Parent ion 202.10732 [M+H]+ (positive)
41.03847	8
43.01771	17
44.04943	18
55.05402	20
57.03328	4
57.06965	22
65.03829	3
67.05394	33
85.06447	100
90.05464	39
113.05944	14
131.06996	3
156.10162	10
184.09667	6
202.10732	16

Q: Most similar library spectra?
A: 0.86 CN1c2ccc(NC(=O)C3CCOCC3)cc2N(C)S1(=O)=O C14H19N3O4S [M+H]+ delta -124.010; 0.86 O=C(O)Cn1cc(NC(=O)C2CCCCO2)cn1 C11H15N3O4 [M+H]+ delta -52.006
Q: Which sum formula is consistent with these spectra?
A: C9H15NO4
Q: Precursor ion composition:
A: C9H16NO4+
Q: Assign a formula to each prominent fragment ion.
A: 113.05944 C6H9O2+, 90.05464 C3H8NO2+, 85.06447 C5H9O+, 67.05394 C5H7+, 57.06965 C4H9+, 55.05402 C4H7+, 44.04943 C2H6N+, 43.01771 C2H3O+
Q: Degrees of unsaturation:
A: 3
Q: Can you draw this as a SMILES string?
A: CC(NC(=O)C1CCOCC1)C(=O)O
Q: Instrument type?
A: Orbitrap ID-X, MSn scans merged into one pseudo-MS2
Q: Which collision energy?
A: NCE 20/30/40/60 merged
